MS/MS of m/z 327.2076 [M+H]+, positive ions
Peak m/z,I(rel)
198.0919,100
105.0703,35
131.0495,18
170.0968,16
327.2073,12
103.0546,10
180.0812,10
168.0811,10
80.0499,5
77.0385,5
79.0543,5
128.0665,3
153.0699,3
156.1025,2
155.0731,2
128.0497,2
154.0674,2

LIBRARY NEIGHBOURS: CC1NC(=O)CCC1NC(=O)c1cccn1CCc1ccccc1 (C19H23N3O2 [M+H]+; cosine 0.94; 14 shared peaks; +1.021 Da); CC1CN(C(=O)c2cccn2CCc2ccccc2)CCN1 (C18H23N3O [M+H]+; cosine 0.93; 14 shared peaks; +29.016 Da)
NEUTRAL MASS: 326.1994
FORMULA: C20H26N2O2
GROUPS: amide, benzene ring, piperidine
SMILES: CCOC1CCN(C(=O)c2cccn2CCc2ccccc2)CC1
INSTRUMENT: Bruker timsTOF Pro 2
COLLISION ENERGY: stepped 20/40/60 eV
CCS: 178.0
